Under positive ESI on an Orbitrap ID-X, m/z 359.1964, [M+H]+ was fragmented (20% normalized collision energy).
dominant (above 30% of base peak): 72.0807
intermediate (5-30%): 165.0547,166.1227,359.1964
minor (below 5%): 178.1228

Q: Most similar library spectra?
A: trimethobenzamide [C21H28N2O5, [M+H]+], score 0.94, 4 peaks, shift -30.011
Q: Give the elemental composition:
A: C20H26N2O4
Q: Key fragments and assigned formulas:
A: 166.1227 C10H16NO+; 165.0547 C9H9O3+; 72.0807 C4H10N+
Q: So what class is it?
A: Benzoic acids and derivatives
Q: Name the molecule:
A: Itopride
Q: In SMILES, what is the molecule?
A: C(CN(C)C)Oc1ccc(CNC(=O)c2ccc(OC)c(OC)c2)cc1
